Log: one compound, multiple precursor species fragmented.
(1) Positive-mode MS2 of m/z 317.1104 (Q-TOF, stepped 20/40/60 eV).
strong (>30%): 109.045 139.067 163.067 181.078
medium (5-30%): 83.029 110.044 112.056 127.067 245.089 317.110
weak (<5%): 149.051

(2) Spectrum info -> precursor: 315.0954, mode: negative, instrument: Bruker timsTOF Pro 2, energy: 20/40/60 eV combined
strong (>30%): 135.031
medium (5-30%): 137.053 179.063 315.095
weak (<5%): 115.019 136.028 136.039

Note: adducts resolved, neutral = 316.1031 from 317.1104 as [M+H]+; 316.1027 from 315.0954 as [M-H]-.
- Suggest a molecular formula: C17H14F2N2O2
- Top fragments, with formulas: from the [M-H]- precursor, 179.063 C9H8FN2O-; 137.053 C7H6FN2-
- Compound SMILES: O=C1CCN(C(=O)Cc2cccc(F)c2)c2ccc(F)cc2N1
- Can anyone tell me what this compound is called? 8-fluoro-5-[2-(3-fluorophenyl)acetyl]-2,3,4,5-tetrahydro-1H-1,5-benzodiazepin-2-one
